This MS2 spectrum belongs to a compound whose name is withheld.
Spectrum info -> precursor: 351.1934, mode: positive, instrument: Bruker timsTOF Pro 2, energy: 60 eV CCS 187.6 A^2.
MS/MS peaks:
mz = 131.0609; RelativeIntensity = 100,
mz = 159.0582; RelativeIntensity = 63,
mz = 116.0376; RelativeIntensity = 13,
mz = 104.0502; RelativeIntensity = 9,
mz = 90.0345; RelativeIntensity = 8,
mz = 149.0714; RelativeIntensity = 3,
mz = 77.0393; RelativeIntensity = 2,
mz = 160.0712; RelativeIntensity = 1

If [M+H]+ is correct, the neutral compound is 351.1934 - 1.0073 = 350.1861 Da.
Of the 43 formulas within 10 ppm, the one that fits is C19H22N6O (+1.8 ppm, RDBE 12).
Fragment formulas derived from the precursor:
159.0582 C9H7N2O+, loss of C10H16N4
131.0609 C8H7N2+, loss of C11H16N4O
116.0376 C7H4N2+, loss of C12H19N4O
90.0345 C6H4N+, loss of C13H19N5O
Final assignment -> 5-[3-(5-cyclopropyl-1H-1,2,4-triazol-3-yl)piperidine-1-carbonyl]-1-methyl-1H-1,3-benzodiazole, C19H22N6O, Cn1cnc2cc(C(=O)N3CCCC(c4n[nH]c(C5CC5)n4)C3)ccc21
